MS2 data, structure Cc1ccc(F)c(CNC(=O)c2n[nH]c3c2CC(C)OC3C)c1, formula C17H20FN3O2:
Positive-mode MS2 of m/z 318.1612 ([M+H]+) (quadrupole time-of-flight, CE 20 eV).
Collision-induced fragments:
123.0612|999 C8H8F+
318.1622|331 C17H21FN3O2+
179.0825|145 C9H11N2O2+
177.0670|89 C9H9N2O2+
257.1092|52 C15H14FN2O+
275.1558|40
CCS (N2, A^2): 176.4
